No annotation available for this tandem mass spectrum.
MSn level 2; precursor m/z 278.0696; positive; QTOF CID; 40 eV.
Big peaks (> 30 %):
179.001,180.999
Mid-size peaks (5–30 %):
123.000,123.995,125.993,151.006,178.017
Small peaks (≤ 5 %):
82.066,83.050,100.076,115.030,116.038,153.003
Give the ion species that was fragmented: [M+H]+. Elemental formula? C13H12ClN3O2. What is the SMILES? n1[nH]c2ccc(Cl)cc2c1C(=O)N1C2COCC1C2.
